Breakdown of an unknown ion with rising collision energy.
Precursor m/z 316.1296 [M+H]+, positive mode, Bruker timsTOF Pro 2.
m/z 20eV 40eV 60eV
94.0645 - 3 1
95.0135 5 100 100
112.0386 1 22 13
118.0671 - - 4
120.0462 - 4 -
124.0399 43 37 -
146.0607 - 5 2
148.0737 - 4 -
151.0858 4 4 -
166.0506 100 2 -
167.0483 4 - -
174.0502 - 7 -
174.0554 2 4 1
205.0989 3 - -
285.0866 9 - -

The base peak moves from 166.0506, C8H8NO3+, at the lowest energy to 95.0135, C5H3O2+, at the highest.
Label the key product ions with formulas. 166.0506 C8H8NO3+, 124.0399 C6H6NO2+, 112.0386 C5H6NO2+, 95.0135 C5H3O2+. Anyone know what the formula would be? C16H17N3O4. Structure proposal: CNC(=O)c1cccc(NC(=O)CCNC(=O)c2ccco2)c1.
